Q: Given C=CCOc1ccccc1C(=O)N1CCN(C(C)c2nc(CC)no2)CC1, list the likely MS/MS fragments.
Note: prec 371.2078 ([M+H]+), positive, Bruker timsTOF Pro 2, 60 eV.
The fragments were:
77.0389 31 C6H5+
79.0545 26 C6H7+
91.0549 21 C7H7+
97.0764 21 C5H9N2+
103.0542 21 C8H7+
105.0336 22 C7H5O+
105.0702 100 C8H9+
111.0918 8 C6H11N2+
115.0547 46 C9H7+
121.0288 63 C7H5O2+
133.0288 72 C8H5O2+
133.0653 19 C9H9O+
160.0756 7 C10H10NO+
161.0610 14 C10H9O2+
163.0626 7
174.0560 9 C10H8NO2+
CCS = 190.3
